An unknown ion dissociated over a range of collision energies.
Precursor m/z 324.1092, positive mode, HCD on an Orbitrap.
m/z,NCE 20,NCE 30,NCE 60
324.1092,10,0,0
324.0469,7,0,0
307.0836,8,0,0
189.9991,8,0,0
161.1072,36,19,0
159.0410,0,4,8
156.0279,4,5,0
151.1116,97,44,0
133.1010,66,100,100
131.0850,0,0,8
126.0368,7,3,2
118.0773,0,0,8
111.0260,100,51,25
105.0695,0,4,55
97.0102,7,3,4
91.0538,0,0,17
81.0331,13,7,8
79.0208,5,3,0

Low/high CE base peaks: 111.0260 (C6H7S+) / 133.1010 (C10H13+).
Question: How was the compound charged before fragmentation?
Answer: [M+H]+
Question: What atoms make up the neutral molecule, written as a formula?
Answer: C16H21NO2S2
Question: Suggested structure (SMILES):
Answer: c1(C)c(C)cc(C)c(C)c1S(=O)(=O)NCCc1ccsc1
